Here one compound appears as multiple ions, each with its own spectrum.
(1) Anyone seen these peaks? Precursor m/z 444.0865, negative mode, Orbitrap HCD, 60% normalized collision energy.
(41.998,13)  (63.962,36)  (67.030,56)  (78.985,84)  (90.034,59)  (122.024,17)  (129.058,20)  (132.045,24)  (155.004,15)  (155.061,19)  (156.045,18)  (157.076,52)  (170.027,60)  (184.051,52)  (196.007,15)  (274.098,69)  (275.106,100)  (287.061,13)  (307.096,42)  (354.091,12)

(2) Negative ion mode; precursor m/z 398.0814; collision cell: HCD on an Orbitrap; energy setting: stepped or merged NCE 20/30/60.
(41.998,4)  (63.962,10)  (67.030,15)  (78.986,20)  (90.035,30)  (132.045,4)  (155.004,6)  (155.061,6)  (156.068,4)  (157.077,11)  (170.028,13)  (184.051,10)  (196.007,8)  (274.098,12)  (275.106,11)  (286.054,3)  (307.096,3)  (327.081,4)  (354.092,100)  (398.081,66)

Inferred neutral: 399.0883 from 444.0865 as [M+HCOO]-, 399.0887 from 398.0814 as [M-H]-
Formula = C19H17N3O5S
Fragments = from the [M-H]- precursor, 354.092 C18H16N3O3S-, 170.028 C7H8NO2S-, 90.035 C6H4N-, 78.986 CH3O2S-, 67.030 C3H3N2-
Smiles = CS(=O)(=O)c1cc(NC(=O)c2ccc(Cn3cccn3)cc2)cc(C(=O)O)c1
Name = 3-methanesulfonyl-5-{4-[(1H-pyrazol-1-yl)methyl]benzamido}benzoic acid
